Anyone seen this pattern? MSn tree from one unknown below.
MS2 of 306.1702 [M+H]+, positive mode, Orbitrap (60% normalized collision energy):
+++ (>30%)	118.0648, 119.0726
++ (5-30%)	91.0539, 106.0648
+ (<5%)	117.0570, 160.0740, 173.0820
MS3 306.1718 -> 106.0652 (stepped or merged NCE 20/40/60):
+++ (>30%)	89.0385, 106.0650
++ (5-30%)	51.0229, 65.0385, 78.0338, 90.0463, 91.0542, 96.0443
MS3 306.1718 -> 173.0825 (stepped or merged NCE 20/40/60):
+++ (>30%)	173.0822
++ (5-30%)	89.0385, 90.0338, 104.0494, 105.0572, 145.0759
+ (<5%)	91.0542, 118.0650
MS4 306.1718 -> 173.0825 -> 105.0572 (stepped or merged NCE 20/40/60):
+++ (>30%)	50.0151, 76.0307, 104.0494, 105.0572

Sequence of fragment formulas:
C18H20N5+ -(C11H12N4)-> C7H8N+
C18H20N5+ -(C9H11N)-> C9H9N4+ -(C2H2N3)-> C7H7N+
1. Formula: C18H19N5
2. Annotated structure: c1cc(NCc2ccc(C3CCC3)nc2)cc(-c2ncn[nH]2)c1
